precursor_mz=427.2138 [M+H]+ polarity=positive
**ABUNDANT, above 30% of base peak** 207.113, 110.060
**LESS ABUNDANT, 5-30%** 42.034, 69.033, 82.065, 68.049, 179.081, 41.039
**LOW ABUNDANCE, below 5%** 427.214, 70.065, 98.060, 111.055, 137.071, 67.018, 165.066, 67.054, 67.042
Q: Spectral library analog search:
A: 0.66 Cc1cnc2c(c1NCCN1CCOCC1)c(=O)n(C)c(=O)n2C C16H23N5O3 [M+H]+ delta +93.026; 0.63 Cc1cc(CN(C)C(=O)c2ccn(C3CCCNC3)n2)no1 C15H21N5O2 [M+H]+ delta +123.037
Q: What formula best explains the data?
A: C23H27FN4O3
Q: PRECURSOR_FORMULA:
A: C23H28FN4O3+
Q: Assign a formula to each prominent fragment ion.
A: 207.113 C11H15N2O2+, 179.081 C9H11N2O2+, 82.065 C5H8N+, 70.065 C4H8N+, 69.033 C4H5O+, 68.049 C4H6N+, 42.034 C2H4N+, 41.039 C3H5+
Q: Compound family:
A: Pyridopyrimidines
Q: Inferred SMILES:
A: C1(O)CCCn2c1nc(C)c(CCN1CCC(c3noc4cc(F)ccc34)CC1)c2=O
Q: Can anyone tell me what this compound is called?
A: Paliperidone
Q: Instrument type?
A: Orbitrap ID-X, MSn scans merged into one pseudo-MS2
Q: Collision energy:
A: stepped or merged NCE 20/40/45/60
